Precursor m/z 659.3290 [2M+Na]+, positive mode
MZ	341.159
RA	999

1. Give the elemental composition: C16H22N4O3
2. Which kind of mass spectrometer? Bruker timsTOF Pro 2
3. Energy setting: 40 eV
4. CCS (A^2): 269.6
